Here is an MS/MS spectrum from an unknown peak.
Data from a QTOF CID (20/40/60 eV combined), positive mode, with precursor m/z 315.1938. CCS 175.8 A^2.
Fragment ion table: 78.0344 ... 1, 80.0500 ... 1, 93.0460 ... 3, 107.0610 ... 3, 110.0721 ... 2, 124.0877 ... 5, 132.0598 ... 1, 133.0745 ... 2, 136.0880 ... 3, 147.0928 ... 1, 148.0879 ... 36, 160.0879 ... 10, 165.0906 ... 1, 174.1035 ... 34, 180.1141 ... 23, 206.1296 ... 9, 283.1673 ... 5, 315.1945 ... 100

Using [M+H]+, the arithmetic 315.1938 - 1.0073 gives 314.1865 Da for M.
Against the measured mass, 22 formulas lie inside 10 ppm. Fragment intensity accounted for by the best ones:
C13H23FN6O2 -0.4 ppm, 69%
C18H25F3O +2.5 ppm, 91%
C16H22N6O +3.2 ppm, 98%
C20H26O3 -5.3 ppm, 87%
Only C16H22N6O explains m/z 107.0610, assigning it to C6H7N2+; C18H25F3O does not.
C16H22N6O (+3.2 ppm, RDBE 9) gives the best fit to the product ions.
Assigned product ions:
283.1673 C15H19N6+, loss of methanol (CH4O)
206.1296 C11H16N3O+, loss of C5H7N3
180.1141 C9H14N3O+, loss of C7H9N3
174.1035 C10H12N3+, loss of C6H11N3O
160.0879 C9H10N3+, loss of C7H13N3O
148.0879 C8H10N3+, loss of C8H13N3O
124.0877 C6H10N3+, loss of C10H13N3O
107.0610 C6H7N2+, loss of C10H16N4O
Candidate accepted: COC1CC(c2nc(C3CC3)n[nH]2)N(c2ncc(C)c(C)n2)C1, C16H22N6O.
